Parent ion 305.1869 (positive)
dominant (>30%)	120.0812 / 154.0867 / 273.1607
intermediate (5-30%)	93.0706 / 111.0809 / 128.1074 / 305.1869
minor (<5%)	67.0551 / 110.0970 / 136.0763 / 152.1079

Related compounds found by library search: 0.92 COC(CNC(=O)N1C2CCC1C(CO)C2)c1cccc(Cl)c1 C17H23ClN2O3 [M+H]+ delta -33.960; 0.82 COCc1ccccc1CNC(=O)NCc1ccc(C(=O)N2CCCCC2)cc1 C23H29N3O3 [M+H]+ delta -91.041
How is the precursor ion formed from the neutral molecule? [M+H]+
Chemical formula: C17H24N2O3
Q: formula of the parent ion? C17H25N2O3+
Major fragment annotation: 273.1607 C16H21N2O2+; 154.0867 C8H12NO2+; 128.1074 C7H14NO+; 120.0812 C8H10N+; 111.0809 C7H11O+; 93.0706 C7H9+
Top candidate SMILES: COC(CNC(=O)N1C2CCC1C(CO)C2)c1ccccc1
Instrument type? Bruker timsTOF Pro 2
Energy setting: 20 eV
Collision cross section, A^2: 172.6
